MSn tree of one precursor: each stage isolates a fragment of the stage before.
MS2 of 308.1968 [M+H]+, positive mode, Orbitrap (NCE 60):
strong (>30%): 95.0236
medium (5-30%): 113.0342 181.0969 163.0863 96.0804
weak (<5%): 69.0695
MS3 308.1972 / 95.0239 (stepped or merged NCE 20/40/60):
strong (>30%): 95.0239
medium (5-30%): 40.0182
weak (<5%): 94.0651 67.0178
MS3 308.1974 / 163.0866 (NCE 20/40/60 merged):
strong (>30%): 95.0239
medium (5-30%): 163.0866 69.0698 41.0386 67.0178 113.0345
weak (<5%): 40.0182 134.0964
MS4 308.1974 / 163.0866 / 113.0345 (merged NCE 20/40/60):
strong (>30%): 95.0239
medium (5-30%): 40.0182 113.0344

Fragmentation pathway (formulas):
C16H26N3O3+, minus C12H23NO2 gives C4H3N2O+
C16H26N3O3+, minus C7H15NO2 gives C9H11N2O+
formula: C16H25N3O3
smiles: COCC1(O)CCN(C(=O)c2ccn(C3CCCC3)n2)CC1
